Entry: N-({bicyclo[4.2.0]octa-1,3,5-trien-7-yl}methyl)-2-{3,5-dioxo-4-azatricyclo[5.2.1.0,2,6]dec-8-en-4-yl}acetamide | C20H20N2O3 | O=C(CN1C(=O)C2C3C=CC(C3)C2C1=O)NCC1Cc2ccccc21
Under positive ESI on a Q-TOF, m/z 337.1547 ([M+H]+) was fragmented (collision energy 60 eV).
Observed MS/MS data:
# Mass	I
77.039	2.5
79.055	3.4
82.029	16.7
91.055	76.7
110.025	70.7
115.055	100.0
117.071	82.4
134.097	2.2
CCS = 178.5
